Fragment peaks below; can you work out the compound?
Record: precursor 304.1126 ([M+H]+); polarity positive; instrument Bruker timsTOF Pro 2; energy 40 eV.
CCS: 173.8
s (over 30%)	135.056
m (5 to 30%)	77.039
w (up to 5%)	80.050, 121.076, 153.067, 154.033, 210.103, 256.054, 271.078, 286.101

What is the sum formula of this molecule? C15H17N3O2S. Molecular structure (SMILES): COc1cc(SC)ccc1NC(=O)c1cc(C2CC2)[nH]n1. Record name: 5-cyclopropyl-N-[2-methoxy-4-(methylsulfanyl)phenyl]-1H-pyrazole-3-carboxamide.
